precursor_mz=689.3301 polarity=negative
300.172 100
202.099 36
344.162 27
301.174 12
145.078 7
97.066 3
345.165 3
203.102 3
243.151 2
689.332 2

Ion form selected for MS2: [2M-H]-. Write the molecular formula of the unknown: C18H23N3O4. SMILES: CNC(=O)Cn1ccc2ccc(NC(=O)C(C(=O)O)C(C)(C)C)cc21. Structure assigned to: 3,3-dimethyl-2-({1-[(methylcarbamoyl)methyl]-1H-indol-6-yl}carbamoyl)butanoic acid. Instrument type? Bruker timsTOF Pro 2. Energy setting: 20/40/60 eV combined. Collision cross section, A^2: 254.7.
